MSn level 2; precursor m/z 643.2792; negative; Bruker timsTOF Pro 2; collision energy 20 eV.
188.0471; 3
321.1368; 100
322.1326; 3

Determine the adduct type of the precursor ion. [2M-H]-
Neutral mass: 322.1430
What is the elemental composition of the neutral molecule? C18H18N4O2
Annotate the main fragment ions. 321.1368 C18H17N4O2-
Molecular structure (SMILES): Cc1[nH]c2ccnn2c(=O)c1CC(=O)Nc1ccc2c(c1)CCC2
